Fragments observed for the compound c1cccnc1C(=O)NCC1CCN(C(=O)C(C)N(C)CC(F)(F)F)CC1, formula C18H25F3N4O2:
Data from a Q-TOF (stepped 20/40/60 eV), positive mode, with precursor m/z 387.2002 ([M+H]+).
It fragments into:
140.0687 [100%] | 220.1450 [10%] | 387.2010 [7%]
CCS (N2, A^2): 183.7
